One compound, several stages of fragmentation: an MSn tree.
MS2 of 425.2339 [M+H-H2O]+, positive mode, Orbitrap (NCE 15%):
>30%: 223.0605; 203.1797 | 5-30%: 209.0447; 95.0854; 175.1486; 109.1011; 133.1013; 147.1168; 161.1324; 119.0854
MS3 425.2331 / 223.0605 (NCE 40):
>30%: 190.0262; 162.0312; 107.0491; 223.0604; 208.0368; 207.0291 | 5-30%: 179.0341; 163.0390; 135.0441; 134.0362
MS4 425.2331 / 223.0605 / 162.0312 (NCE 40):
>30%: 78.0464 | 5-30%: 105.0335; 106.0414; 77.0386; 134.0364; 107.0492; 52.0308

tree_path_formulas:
C26H33O5+, minus C15H22 gives C11H11O5+, minus C2H5O2 gives C9H6O3+
Chemical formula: C26H34O6. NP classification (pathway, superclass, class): Shikimates and Phenylpropanoids > Coumarins > Simple coumarins. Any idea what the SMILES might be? COc1cc2ccc(=O)oc2c(OC)c1OCC1C(C)=CCC2C(C)(C)C(O)CCC12C.
